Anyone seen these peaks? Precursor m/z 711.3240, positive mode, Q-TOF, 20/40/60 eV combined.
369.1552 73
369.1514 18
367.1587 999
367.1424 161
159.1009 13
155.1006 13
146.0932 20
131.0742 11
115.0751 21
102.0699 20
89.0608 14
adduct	[2M+Na]+
formula	C18H24N4OS
rdbe	9
groups	amide, pyrrolidine, thiophene
smiles	c1(N2CCCC2)ccc(C(=O)N(Cc2sccc2C)C(C)C)nn1
